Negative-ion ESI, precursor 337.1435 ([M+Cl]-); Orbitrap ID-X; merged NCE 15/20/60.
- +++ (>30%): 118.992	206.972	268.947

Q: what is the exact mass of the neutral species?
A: 302.1743
Q: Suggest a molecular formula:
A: C16H22N4O2
